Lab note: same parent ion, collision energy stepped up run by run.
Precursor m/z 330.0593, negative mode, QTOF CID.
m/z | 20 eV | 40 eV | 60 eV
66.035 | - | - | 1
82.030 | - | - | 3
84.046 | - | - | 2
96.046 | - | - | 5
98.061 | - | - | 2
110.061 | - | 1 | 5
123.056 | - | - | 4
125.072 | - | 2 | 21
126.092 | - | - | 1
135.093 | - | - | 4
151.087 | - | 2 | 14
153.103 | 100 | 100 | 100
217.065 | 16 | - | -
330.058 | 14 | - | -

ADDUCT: [M-H]-
FRAGMENTS: 217.065 C8H13N2O3S-, 153.103 C8H13N2O-, 151.087 C8H11N2O-, 125.072 C6H9N2O-
FORMULA: C12H17N3O4S2
SMILES: Cc1[nH]c(=O)sc1S(=O)(=O)N1CCCC1C(=O)NC1CC1
